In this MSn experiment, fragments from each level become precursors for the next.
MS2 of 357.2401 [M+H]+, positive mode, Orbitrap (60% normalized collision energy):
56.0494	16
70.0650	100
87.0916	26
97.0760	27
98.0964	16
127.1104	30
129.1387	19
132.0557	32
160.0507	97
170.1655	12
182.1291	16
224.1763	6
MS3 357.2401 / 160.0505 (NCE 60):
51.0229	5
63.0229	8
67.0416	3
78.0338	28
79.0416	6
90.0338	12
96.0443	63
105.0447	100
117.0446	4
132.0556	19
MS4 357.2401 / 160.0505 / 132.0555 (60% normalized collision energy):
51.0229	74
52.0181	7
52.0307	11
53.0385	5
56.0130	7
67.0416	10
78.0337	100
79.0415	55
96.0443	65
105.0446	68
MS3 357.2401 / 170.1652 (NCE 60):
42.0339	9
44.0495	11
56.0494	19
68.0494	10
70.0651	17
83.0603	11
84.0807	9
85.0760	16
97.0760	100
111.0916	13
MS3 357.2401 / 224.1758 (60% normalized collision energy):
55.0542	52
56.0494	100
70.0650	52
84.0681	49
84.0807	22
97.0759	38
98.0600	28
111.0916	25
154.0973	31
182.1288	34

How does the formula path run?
C19H29N6O+, minus C11H23N3 gives C8H6N3O+, minus CO gives C7H6N3+
C19H29N6O+, minus C10H9N3O gives C9H20N3+
C19H29N6O+, minus C7H7N3 gives C12H22N3O+
Q: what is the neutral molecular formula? C19H28N6O. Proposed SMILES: CC(C)N1CCN(C2CCN(C(=O)Nc3cnn4ccccc34)C2)CC1.
